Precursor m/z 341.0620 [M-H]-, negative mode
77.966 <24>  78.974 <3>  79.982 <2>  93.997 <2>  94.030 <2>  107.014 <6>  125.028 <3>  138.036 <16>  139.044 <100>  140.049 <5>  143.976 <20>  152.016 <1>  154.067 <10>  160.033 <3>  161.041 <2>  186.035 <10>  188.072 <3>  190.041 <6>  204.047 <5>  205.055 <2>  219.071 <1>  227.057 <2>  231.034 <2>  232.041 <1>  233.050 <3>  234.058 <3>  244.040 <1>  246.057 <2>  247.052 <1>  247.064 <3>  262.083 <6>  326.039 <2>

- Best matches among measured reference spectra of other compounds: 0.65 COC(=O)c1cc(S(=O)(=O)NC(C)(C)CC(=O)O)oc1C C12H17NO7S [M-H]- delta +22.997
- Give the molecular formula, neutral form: C14H15FN2O5S
- IHD? 8
- Annotated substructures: amide, methoxy, sulfonamide, benzene ring, furan, aryl fluoride
- Proposed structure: COc1ccc(N(C)C(=O)c2cc(S(N)(=O)=O)oc2C)cc1F
- Instrument: Bruker timsTOF Pro 2
- CE: 40 eV
- CCS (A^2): 173.2
